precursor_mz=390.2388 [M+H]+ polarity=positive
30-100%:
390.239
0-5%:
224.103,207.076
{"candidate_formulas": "C21H31N3O4 (+0.2 ppm), C24H30F3N (-3.9 ppm), C11H32FN9O3S (-4.5 ppm); 25 CHNOPSFCl formulas within 5 ppm", "formula": "C21H31N3O4", "fragments": "224.103 C10H14N3O3+, 207.076 C10H11N2O3+", "smiles": "COc1cc(C=NNC(=O)C2CCC(C(C)(C)C)CC2)ccc1OCC(N)=O", "instrument": "Orbitrap ID-X", "collision_energy": "NCE 20"}
